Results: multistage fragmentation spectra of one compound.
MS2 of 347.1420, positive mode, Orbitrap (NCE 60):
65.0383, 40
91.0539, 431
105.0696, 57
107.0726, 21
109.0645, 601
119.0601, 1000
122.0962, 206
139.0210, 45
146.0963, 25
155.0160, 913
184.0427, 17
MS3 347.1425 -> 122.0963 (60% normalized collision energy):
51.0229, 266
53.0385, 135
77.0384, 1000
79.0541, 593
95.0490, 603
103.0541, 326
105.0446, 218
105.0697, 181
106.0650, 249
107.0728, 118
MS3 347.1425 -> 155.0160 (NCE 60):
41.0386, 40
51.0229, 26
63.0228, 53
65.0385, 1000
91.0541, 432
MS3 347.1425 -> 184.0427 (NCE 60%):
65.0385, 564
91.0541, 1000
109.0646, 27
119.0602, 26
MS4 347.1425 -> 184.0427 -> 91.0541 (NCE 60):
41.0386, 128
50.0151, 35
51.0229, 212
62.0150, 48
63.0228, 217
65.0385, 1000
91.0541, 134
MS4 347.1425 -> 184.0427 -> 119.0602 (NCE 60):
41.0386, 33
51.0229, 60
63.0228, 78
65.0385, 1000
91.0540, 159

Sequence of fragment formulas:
C18H23N2O3S+ -(C10H11NO3S)-> C8H12N+
C18H23N2O3S+ -(C11H16N2O)-> C7H7O2S+
C18H23N2O3S+ -(C10H13NO)-> C8H10NO2S+ -(CH3NO2S)-> C7H7+
Question: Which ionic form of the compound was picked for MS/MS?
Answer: [M+H]+
Question: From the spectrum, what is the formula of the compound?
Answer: C18H22N2O3S
Question: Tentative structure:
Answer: Cc1ccc(S(=O)(=O)NCCC(=O)Nc2c(C)cccc2C)cc1
